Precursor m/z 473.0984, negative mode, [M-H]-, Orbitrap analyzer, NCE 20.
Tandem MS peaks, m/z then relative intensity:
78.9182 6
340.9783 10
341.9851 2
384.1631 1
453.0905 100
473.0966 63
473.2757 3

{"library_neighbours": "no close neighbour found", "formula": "C22H24BrFN4O2", "fragments": "453.0905 C22H22BrN4O2-, 340.9783 C15H8BrN3O2-, 78.9182 Br-", "diagnostic_ions": "78.9182 = bromide", "rdbe": "12", "smiles": "COc1cc2c(Nc3ccc(Br)cc3F)ncnc2cc1OCC1CCN(C)CC1", "name": "Vandetanib"}
